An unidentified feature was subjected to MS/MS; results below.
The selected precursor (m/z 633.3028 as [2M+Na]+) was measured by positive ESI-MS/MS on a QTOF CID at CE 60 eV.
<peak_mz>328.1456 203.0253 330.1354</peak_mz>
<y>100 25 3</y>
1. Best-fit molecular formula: C16H23N3OS
2. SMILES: n1c(CNC(=O)N2CCCC3CCCC32)csc1C1CC1
